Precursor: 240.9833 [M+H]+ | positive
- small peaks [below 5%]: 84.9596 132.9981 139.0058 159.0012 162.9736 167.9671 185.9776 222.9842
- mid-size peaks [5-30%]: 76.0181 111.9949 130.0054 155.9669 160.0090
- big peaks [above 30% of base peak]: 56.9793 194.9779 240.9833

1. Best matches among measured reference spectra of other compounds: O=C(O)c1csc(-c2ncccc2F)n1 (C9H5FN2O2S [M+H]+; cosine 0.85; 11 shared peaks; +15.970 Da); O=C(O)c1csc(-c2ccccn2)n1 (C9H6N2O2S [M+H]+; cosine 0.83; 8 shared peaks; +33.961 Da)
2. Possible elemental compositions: C9H5ClN2O2S (0.0 ppm), C6H8O6S2 (-0.9 ppm), C9H2ClF5 (-2.1 ppm), C4H8ClF2O5P (-2.4 ppm), C5H3F3N4S2 (+3.8 ppm); 12 CHNOPSFCl formulas within 5 ppm
3. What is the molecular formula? C9H5ClN2O2S
4. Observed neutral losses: CH2O2 (formic acid (or H2O + CO)) to 194.9779
5. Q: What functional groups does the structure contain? carboxylic acid; pyridine; thiazole; aryl chloride
6. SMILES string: c1(-c2ncccc2Cl)nc(C(=O)O)cs1
7. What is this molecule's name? 2-(3-chloropyridin-2-yl)-1,3-thiazole-4-carboxylic acid
8. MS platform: Orbitrap ID-X, MSn scans merged into one pseudo-MS2
9. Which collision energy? NCE 15/20/40/45/60 merged
